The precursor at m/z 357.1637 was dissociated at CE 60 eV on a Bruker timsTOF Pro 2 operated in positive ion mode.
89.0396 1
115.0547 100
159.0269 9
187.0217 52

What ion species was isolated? [M+H]+. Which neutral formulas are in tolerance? C20H24N2O2S (+1.6 ppm), C7H21ClF4N10 (-3.1 ppm), C12H20F4N6O2 (-5.5 ppm), C16H30ClFO3S (-6.7 ppm); 72 CHNOPSFCl formulas within 10 ppm. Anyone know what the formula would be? C20H24N2O2S. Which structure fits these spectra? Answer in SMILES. CC(C)(C)C1NC(=O)CCC1NC(=O)c1ccc(-c2ccccc2)s1.
